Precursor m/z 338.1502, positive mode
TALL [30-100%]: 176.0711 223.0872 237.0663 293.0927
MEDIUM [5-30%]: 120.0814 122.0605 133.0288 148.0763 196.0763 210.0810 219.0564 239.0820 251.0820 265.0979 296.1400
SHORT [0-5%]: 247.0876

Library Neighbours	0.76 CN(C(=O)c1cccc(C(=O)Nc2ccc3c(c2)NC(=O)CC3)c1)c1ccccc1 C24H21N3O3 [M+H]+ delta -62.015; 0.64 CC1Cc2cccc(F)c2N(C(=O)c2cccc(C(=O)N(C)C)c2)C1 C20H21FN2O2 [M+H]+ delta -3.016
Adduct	[M+H]+
Formula	C19H19N3O3
Smiles	CN(C)C(=O)c1cccc(C(=O)Nc2ccc3c(c2)NC(=O)CC3)c1
Name	N1,N1-dimethyl-N3-(2-oxo-1,2,3,4-tetrahydroquinolin-7-yl)benzene-1,3-dicarboxamide
Instrument	Bruker timsTOF Pro 2
Collision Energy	40 eV
Ccs	174.2
